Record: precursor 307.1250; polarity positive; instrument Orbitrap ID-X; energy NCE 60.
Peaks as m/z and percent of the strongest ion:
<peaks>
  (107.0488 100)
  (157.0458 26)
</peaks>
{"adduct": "[M+H]+", "formula": "C16H16F2N2O2", "precursor_ion": "C16H17F2N2O2+", "fragments": "157.0458 C8H7F2O+, 107.0488 C7H7O+", "groups": "tertiary amine, benzene ring, pyridine", "smiles": "N1(Cc2ccc(OC(F)F)cc2)CC(Oc2ccncc2)C1"}
